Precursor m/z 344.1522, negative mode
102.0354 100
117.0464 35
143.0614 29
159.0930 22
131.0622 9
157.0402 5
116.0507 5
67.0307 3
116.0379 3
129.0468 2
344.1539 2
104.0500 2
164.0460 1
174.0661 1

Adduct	[M-H]-
Neutral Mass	345.1590
Formula	C20H19N5O
Fragments	159.0930 C10H11N2-; 143.0614 C9H7N2-; 131.0622 C8H7N2-; 117.0464 C7H5N2-; 102.0354 C7H4N-
Smiles	CC(NC(=O)CNc1ccc(C#N)cc1)c1cccc(-n2cccn2)c1
Name	2-[(4-cyanophenyl)amino]-N-{1-[3-(1H-pyrazol-1-yl)phenyl]ethyl}acetamide
Instrument	Bruker timsTOF Pro 2
Collision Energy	40 eV
Ccs	191.3
